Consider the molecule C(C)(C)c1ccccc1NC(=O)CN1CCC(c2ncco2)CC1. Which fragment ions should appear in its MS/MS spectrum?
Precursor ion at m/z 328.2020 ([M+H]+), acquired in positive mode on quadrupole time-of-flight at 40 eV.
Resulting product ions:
{"peaks": [[165.103,100],[122.060,85],[96.081,68],[94.066,3]]}
